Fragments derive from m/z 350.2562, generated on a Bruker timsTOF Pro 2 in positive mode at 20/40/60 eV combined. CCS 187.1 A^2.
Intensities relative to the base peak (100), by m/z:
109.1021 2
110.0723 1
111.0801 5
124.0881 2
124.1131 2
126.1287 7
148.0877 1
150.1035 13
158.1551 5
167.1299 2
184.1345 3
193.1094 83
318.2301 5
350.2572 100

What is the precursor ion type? [M+H]+
Which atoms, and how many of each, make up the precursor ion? C18H32N5O2+
Key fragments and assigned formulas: 318.2301 C17H28N5O+; 193.1094 C9H13N4O+; 150.1035 C8H12N3+; 126.1287 C8H16N+; 111.0801 C7H11O+
What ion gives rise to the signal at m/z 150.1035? C8H12N3+
Top-ranked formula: C18H31N5O2
DBE: 6
Proposed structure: CCCC1(COC)CCCN1C(=O)NC1CCc2nc(CC)nn2C1
Title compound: N-{2-ethyl-5H,6H,7H,8H-[1,2,4]triazolo[1,5-a]pyridin-6-yl}-2-(methoxymethyl)-2-propylpyrrolidine-1-carboxamide
